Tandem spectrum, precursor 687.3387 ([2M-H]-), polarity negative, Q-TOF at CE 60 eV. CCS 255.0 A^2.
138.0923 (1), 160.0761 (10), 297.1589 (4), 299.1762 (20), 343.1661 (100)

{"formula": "C19H24N2O4", "fragments": "343.1661 C19H23N2O4-, 299.1762 C18H23N2O2-, 297.1589 C18H21N2O2-, 160.0761 C10H10NO-", "smiles": "O=C(O)CCC1CCCN(C(=O)c2ccc(N3CCCC3=O)cc2)C1"}
